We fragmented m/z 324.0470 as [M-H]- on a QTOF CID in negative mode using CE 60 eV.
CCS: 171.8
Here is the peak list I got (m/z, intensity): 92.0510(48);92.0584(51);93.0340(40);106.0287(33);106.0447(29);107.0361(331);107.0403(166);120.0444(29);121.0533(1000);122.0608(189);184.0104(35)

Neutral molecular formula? C15H16ClNO3S
Name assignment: 4-{[1-(4-chlorophenyl)ethanesulfonyl]methyl}-1-methyl-1,2-dihydropyridin-2-one
Write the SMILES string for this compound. CC(c1ccc(Cl)cc1)S(=O)(=O)Cc1ccn(C)c(=O)c1
